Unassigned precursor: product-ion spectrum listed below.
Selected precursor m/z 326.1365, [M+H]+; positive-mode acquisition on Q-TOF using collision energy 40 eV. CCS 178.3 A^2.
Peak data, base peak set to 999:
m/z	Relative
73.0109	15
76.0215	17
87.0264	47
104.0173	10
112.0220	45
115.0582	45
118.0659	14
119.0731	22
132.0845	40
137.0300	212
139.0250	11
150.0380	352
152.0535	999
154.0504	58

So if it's [M+H]+, the molecule itself is 326.1365 - 1.0073 = 325.1292 Da.
Mass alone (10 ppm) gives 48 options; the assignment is C15H23N3OS2, error +3.0 ppm, RDBE 6.
Identify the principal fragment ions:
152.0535 C8H10NS+, loss of C7H14N2OS
150.0380 C8H8NS+, loss of C7H16N2OS
137.0300 C7H7NS+, loss of C8H17N2OS
132.0845 C6H14NS+, loss of C9H10N2OS
115.0582 C6H11S+, loss of C9H13N3OS
112.0220 C5H6NS+, loss of C10H18N2OS
87.0264 C4H7S+, loss of C11H17N3OS
Taken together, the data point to Cc1cnc(C(NC(=O)N2CCSC(C)C2C)C2CC2)s1 (C15H23N3OS2).
